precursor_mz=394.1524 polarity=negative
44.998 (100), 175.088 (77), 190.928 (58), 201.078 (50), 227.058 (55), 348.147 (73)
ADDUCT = [M+HCOO]-
CANDIDATE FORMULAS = C19H19N5O2 (+0.9 ppm), C15H28Cl2F3N (-2.6 ppm), C16H23ClF3N3 (+2.7 ppm), C15H27NO6S (-4.9 ppm); 28 CHNOPSFCl formulas within 5 ppm
FORMULA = C19H19N5O2
FRAGMENTS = 348.147 C19H18N5O2-, 227.058 C11H7N4O2-, 175.088 C10H11N2O-
SMILES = c1(-c2noc(C3CN(C(=O)Nc4ccc(C)c(C)c4)C3)n2)cccnc1
INSTRUMENT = Orbitrap ID-X
COLLISION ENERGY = merged NCE 15/20/60
